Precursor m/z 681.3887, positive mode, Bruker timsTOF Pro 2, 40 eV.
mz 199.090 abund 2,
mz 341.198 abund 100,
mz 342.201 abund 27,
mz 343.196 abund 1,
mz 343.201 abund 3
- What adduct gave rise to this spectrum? [2M+H]+
- What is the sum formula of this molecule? C19H24N4O2
- Formula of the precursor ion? C38H49N8O4+
- Total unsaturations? 10
